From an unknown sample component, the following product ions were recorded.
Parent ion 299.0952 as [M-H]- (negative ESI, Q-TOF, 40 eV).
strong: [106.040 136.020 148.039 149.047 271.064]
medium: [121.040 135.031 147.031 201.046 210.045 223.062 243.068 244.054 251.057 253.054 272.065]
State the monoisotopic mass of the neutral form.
300.1023
What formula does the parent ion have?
C15H12FN4O2-
Observed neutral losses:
C2H4 (ethylene) to 271.064
Give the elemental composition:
C15H13FN4O2
What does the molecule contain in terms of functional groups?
benzene ring, pyrimidine, aryl fluoride
Compound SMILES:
Cc1noc2ncnc(NC3CCOc4ccc(F)cc43)c12
